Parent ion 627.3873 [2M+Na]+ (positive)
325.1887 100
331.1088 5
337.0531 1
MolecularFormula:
C18H26N2O2
Major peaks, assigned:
325.1887 C18H26N2NaO2+
Which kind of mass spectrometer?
Bruker timsTOF Pro 2
CE:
20/40/60 eV combined
Collision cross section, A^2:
251.7
